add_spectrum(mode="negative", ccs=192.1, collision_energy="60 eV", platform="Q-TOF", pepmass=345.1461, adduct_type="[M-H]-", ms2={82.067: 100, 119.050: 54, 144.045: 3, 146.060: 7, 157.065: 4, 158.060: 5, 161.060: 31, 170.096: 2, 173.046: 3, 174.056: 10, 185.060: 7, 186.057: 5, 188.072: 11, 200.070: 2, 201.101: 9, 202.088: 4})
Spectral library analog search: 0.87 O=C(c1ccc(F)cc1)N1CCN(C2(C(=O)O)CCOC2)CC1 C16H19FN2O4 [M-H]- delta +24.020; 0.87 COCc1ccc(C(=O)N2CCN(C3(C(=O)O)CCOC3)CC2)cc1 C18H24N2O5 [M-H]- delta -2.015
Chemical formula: C18H22N2O5
Which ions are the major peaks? 188.072 C11H10NO2-; 186.057 C11H8NO2-; 185.060 C12H9O2-; 174.056 C10H8NO2-; 161.060 C10H9O2-; 146.060 C9H8NO-; 119.050 C8H7O-; 82.067 C5H8N-
Resolved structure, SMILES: C1OCCC1(C(=O)O)N1CCN(C(=O)c2ccc3c(c2)COC3)CC1
